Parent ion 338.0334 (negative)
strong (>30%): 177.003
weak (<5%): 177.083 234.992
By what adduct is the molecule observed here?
[M-H]-
Write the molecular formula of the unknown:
C13H8F3N5OS
Note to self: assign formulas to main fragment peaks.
177.003 C4F3N4O-
Putative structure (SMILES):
c1(-c2ncc(C(=O)Nc3nnc(C(F)(F)F)[nH]3)s2)ccccc1
Instrument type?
Bruker timsTOF Pro 2
Energy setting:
40 eV
CCS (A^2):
171.3
